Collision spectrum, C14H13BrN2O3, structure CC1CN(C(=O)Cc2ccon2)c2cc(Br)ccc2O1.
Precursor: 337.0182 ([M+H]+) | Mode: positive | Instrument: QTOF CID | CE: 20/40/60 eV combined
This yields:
strong (>30%): m/z 82.0298 228.0023
medium (5-30%): m/z 110.0242 120.0453 149.0845 197.9557 258.1009 337.0186
CCS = 165.4
